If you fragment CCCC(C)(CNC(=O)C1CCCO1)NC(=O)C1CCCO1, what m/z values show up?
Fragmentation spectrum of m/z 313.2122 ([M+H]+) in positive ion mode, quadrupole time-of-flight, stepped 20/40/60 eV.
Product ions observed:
[71.0498, 0.09] <C4H7O+>
[83.0860, 0.03] <C6H11+>
[100.1126, 0.33] <C6H14N+>
[116.0713, 0.10] <C5H10NO2+>
[197.1656, 0.13] <C11H21N2O+>
[198.1496, 1.00] <C11H20NO2+>
[215.1763, 0.04] <C11H23N2O2+>
[295.2024, 0.06] <C16H27N2O3+>
[313.2129, 0.31] <C16H29N2O4+>
CCS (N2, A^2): 175.8
